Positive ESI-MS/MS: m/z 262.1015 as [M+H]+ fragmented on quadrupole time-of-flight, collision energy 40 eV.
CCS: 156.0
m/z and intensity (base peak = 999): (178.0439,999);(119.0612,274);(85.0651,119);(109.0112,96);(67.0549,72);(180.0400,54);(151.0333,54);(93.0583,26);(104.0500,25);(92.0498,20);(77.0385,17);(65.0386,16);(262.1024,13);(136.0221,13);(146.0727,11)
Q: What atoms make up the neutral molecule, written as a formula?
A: C13H15N3OS
Q: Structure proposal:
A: c1ccc(-n2cnnc2SCC2CCCO2)cc1
